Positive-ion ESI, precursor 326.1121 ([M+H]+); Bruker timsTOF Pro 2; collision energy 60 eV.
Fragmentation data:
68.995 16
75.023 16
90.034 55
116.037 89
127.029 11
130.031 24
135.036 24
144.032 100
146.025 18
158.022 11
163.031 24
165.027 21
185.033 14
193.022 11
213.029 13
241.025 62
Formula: C15H14F3N3O2
Smiles: C1CCN(C(=O)c2ccc(-c3noc(C(F)(F)F)n3)cc2)CC1
